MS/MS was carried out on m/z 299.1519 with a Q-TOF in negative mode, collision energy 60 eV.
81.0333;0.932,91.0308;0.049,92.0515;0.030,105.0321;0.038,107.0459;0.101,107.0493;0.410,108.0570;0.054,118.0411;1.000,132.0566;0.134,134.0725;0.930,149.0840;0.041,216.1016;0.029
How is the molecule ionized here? [M-H]-. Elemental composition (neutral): C16H20N4O2. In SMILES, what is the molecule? COCc1ccc(C(=O)N2CCCCC2c2nc[nH]n2)cc1.
